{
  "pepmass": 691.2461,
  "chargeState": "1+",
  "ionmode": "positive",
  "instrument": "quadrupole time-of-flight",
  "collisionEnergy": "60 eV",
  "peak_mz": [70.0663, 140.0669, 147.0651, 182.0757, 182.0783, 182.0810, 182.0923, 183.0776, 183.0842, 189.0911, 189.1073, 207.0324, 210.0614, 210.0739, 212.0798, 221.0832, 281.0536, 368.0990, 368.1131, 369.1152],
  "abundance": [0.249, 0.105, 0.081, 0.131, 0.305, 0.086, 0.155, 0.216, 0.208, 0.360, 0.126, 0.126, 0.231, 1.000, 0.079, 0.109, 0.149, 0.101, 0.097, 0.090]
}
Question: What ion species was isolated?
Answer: [2M+H]+
Question: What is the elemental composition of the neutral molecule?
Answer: C16H18F3NO4
Question: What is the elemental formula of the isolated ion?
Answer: C32H37F6N2O8+
Question: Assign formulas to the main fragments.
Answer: 210.0739 C8H11F3NO2+; 189.0911 C12H13O2+; 182.0783 C7H11F3NO+
Question: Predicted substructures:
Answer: amide; benzene ring; pyrrolidine; trifluoromethyl
Question: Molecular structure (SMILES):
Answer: O=C(COCC(F)(F)F)N1CCCC1c1cccc2c1OCCO2
